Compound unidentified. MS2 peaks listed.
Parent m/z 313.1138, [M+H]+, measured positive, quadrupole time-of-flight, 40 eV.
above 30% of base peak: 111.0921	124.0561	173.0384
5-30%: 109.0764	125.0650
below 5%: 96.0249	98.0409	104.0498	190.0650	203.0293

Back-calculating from [M+H]+, 313.1138 - 1.0073 yields a neutral mass of 312.1065 Da.
50 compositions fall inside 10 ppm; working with C13H17FN4O2S (+2.9 ppm; RDBE 7).
Sub-formulas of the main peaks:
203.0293 C7H8FN2O2S+, loss of C6H10N2
173.0384 C6H9N2O2S+, loss of C7H9FN2
124.0561 C7H7FN+, loss of C6H11N3O2S
111.0921 C6H11N2+, loss of C7H7FN2O2S
109.0764 C6H9N2+, loss of C7H9FN2O2S
Match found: C13H17FN4O2S / Cc1nn(C)c(C)c1S(=O)(=O)NC(C)c1ncccc1F
